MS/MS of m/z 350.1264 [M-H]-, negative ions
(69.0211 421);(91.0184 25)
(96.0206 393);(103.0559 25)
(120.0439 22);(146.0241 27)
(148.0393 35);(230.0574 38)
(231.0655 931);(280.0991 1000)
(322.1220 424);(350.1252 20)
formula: C18H17N5O3
fragments: 280.0991 C17H14NO3-, 96.0206 C3H2N3O-, 69.0211 CHN4-
smiles: O1COc2cc(CNC(=O)C(Cc3ccccc3)n3cnnn3)ccc21
name: N-[(1,3-dioxaindan-5-yl)methyl]-3-phenyl-2-(1H-1,2,3,4-tetrazol-1-yl)propanamide
instrument: Bruker timsTOF Pro 2
collision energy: 20/40/60 eV combined
ccs: 182.4
